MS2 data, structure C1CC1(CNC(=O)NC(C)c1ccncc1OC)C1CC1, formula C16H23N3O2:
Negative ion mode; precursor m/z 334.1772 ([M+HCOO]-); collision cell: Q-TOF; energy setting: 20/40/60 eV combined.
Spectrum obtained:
78.034 62 C5H4N-
117.046 7 C7H5N2-
288.171 100 C16H22N3O2-
